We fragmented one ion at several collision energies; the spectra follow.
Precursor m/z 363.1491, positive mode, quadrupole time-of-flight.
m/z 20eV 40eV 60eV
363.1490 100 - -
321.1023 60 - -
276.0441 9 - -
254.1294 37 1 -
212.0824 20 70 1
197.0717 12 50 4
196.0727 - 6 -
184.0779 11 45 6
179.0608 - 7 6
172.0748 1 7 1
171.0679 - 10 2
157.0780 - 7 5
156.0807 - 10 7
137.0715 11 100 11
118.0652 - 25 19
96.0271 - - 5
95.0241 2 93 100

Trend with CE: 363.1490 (C17H23N4O3S+) dominant early, 95.0241 (C4H3N2O+) dominant late.
Adduct: [M+H]+
Fragments: 321.1023 C14H17N4O3S+; 254.1294 C15H16N3O+; 212.0824 C12H10N3O+; 197.0717 C12H9N2O+; 184.0779 C9H14NOS+; 137.0715 C7H9N2O+; 118.0652 C8H8N+; 95.0241 C4H3N2O+
Formula: C17H22N4O3S
Smiles: CCNS(=O)(=O)c1ccc2c(c1)N(C(=O)c1cnn(C(C)C)c1)CC2
